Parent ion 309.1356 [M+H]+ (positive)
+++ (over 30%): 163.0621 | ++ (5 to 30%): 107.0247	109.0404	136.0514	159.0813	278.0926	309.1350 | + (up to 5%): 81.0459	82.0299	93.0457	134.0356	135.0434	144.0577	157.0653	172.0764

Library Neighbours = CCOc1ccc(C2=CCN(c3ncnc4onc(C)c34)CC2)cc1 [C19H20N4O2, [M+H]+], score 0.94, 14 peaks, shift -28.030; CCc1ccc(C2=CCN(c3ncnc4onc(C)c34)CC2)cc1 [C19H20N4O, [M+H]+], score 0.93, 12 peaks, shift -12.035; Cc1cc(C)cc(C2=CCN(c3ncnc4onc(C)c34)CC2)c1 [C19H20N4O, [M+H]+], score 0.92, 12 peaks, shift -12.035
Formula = C17H16N4O2
Groups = phenol; benzene ring; pyrimidine
Smiles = c1(N2CC=C(c3ccc(O)cc3)CC2)ncnc2onc(C)c12
Name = 4-(1-{3-methyl-[1,2]oxazolo[5,4-d]pyrimidin-4-yl}-1,2,3,6-tetrahydropyridin-4-yl)phenol
Instrument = Bruker timsTOF Pro 2
Collision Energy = stepped 20/40/60 eV
Ccs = 177.3
